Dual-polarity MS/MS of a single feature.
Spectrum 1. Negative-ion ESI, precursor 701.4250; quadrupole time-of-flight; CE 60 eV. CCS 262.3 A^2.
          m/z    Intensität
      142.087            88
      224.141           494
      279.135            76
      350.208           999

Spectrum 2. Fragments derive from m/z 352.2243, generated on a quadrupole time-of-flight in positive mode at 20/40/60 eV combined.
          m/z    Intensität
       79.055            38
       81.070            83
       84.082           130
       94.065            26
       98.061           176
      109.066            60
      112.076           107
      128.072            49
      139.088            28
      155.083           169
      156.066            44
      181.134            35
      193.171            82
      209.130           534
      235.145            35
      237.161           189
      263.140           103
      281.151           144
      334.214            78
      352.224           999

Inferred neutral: 351.2161 from 701.4250 as [2M-H]-; 351.2170 from 352.2243 as [M+H]+
formula	C18H29N3O4
fragments	from the [M+H]+ precursor, 281.151 C14H21N2O4+; 237.161 C13H21N2O2+; 209.130 C11H17N2O2+; 155.083 C7H11N2O2+; 98.061 C5H8NO+
name	2-(cyclopropylmethyl)-3-{[1-(pyrrolidine-1-carbonyl)piperidin-3-yl]formamido}propanoic acid
smiles	O=C(O)C(CNC(=O)C1CCCN(C(=O)N2CCCC2)C1)CC1CC1
